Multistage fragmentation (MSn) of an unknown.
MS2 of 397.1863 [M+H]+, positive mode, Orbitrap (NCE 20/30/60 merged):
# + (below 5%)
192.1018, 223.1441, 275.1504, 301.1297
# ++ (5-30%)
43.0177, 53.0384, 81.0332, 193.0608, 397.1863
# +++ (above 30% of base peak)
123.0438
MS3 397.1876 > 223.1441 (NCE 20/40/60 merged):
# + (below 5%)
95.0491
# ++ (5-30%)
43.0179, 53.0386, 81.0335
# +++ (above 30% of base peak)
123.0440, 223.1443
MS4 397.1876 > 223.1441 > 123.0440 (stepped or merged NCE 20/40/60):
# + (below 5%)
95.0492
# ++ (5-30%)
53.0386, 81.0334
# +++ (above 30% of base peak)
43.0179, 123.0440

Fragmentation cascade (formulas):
C21H25N4O4+ -(C9H6N2O2)-> C12H19N2O2+ -(C5H12N2)-> C7H7O2+
formula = C21H24N4O4
smiles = Cc1ccc(-c2cc(C(=O)N(C)C3CCN(C(=O)c4cc(C)oc4C)C3)[nH]n2)o1
